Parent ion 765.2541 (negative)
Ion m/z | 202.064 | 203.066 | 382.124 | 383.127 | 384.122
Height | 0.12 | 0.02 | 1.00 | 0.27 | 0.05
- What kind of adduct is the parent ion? [2M-H]-
- Which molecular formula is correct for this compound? C20H21N3O3S
- Structure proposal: CCc1cc2c(CSc3nnc(C4CC4)n3C3CC3)cc(=O)oc2cc1O
- Exam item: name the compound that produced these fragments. 4-{[(4,5-dicyclopropyl-4H-1,2,4-triazol-3-yl)sulfanyl]methyl}-6-ethyl-7-hydroxy-2H-chromen-2-one
- Instrument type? Bruker timsTOF Pro 2
- Which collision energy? stepped 20/40/60 eV
- Collision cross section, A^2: 254.8
